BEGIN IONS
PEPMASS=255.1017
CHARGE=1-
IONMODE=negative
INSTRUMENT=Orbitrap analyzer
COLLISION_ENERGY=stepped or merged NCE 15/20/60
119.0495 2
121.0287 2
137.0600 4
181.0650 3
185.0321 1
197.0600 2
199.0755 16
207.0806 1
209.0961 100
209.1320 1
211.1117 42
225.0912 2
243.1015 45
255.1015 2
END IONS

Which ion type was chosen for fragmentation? [M-H]-. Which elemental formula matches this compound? C16H16O3. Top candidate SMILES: CC(C(=O)O)c1cccc(C(O)c2ccccc2)c1.
